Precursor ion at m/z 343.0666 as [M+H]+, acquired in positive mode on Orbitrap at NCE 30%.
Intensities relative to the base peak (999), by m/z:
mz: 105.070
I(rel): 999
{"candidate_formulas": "C18H15ClN2OS (-0.1 ppm), C17H17Cl2FO2 (+1.1 ppm), C15H10N4O6 (-2.1 ppm), C7H17ClF2N4O5S (+5.0 ppm); 58 CHNOPSFCl formulas within 5 ppm", "formula": "C18H15ClN2OS", "groups": "thioether; benzene ring; aryl chloride", "smiles": "Cc1ccccc1CSc1nccn(-c2cccc(Cl)c2)c1=O"}
